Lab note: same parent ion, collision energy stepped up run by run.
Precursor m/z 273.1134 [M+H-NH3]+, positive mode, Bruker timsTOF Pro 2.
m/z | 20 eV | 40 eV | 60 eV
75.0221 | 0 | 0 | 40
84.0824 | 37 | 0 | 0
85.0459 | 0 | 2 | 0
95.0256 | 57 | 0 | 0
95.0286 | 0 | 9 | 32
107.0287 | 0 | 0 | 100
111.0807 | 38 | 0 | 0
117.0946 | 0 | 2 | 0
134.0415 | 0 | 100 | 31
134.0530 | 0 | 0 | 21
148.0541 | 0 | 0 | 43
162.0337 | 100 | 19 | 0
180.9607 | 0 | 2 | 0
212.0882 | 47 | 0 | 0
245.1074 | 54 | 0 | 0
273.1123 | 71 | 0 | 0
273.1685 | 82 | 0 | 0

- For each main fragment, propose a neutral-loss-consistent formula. 95.0286 C6H4F+, 84.0824 C5H10N+, 75.0221 C6H3+
- Formula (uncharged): C14H16FN5O
- Write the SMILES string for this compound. NCC1CCCN1C(=O)c1cn(-c2ccc(F)cc2)nn1
